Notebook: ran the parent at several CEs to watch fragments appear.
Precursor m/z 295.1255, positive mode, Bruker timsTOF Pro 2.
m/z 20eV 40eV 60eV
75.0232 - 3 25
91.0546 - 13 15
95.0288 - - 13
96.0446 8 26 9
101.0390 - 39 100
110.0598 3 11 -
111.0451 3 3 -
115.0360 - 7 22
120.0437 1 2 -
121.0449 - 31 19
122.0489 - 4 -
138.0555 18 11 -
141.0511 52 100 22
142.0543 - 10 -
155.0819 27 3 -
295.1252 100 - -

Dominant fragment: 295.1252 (C15H17F2N2O2+) at low energy, 101.0390 (C8H5+) at high energy.
So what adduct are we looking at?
[M+H]+
Peak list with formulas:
155.0819 C7H11N2O2+; 141.0511 C8H7F2+; 138.0555 C7H8NO2+; 121.0449 C8H6F+; 115.0360 C6H5F2+; 110.0598 C6H8NO+; 101.0390 C8H5+; 96.0446 C5H6NO+
What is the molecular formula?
C15H16F2N2O2
Report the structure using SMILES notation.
n1oc(C)c(C(=O)NC(C)c2ccc(F)c(F)c2)c1CC
